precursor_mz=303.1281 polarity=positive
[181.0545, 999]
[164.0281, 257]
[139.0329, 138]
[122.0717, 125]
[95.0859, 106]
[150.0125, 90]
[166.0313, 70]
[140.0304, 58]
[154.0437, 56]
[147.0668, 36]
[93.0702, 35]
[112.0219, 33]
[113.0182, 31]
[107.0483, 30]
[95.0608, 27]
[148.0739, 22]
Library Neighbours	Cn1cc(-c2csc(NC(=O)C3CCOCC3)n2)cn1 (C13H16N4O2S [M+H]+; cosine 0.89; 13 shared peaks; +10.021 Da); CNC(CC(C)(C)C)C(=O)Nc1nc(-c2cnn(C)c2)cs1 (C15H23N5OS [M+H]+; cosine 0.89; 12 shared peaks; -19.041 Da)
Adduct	[M+H]+
Formula	C15H18N4OS
Fragments	181.0545 C7H9N4S+, 166.0313 C8H8NOS+, 164.0281 C7H6N3S+, 150.0125 C6H4N3S+, 95.0859 C7H11+
Smiles	C(=C)CC(CC=C)C(=O)Nc1nc(-c2cnn(C)c2)cs1
Instrument	Bruker timsTOF Pro 2
Collision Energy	40 eV
Ccs	172.5
